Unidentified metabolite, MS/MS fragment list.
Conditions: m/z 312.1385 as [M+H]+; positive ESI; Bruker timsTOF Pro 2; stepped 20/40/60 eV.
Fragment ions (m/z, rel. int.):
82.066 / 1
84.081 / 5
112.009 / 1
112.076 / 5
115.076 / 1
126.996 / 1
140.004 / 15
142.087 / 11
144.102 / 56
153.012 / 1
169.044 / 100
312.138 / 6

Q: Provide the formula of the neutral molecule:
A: C14H21N3O3S
Q: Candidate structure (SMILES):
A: O=C(OC)C1CCCN(C(=O)Nc2nc(CCC)cs2)C1
